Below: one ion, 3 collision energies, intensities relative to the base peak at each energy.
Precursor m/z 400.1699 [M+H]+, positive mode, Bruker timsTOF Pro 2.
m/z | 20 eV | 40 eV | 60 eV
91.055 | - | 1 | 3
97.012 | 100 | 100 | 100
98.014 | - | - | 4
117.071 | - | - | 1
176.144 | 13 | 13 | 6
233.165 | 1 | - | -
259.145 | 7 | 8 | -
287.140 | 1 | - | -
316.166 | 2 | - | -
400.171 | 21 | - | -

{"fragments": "176.144 C12H18N+, 97.012 C5H5S+", "formula": "C21H25N3O3S", "smiles": "c1cccc(CC2CCN(C(=O)CNC(=O)C(=O)NCc3cccs3)CC2)c1"}
